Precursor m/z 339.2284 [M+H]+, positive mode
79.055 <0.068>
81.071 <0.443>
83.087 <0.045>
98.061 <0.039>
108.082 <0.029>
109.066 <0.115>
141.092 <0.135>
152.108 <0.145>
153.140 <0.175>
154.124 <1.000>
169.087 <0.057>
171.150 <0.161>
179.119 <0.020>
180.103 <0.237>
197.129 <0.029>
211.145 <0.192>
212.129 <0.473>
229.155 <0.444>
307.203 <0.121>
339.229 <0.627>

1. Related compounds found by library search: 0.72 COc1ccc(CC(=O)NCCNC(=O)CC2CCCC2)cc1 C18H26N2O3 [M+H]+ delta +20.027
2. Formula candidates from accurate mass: C11H30N8O2S (-0.4 ppm), C18H30N2O4 (+1.7 ppm), C16H35FN2S2 (-4.3 ppm), C12H31N6O3P (+4.7 ppm); 23 CHNOPSFCl formulas within 10 ppm
3. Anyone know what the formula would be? C18H30N2O4
4. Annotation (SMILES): O=C(NCCNC(=O)CC1CCCC1)C1CCC(C(=O)OC)CC1
5. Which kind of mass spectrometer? Bruker timsTOF Pro 2
6. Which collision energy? 20/40/60 eV combined
7. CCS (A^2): 187.4
